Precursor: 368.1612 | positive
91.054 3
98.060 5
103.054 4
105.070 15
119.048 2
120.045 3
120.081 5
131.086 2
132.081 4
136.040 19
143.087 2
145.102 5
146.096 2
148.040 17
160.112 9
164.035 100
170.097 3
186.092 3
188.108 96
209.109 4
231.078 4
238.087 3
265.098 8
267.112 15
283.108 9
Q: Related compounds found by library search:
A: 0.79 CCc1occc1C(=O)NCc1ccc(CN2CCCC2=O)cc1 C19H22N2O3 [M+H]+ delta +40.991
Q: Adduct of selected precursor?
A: [M+H]+
Q: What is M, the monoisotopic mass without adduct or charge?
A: 367.1532
Q: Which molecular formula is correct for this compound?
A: C20H21N3O4
Q: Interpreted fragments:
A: 188.108 C12H14NO+, 164.035 C8H6NO3+, 136.040 C7H6NO2+
Q: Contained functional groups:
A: carboxylic acid; amide; lactam; benzene ring; pyridine
Q: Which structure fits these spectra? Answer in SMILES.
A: Cc1ncc(C(=O)O)cc1C(=O)NCc1ccc(CN2CCCC2=O)cc1
Q: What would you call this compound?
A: 6-methyl-5-[({4-[(2-oxopyrrolidin-1-yl)methyl]phenyl}methyl)carbamoyl]pyridine-3-carboxylic acid
Q: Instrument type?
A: Bruker timsTOF Pro 2
Q: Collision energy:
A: 40 eV
Q: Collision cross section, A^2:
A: 178.3
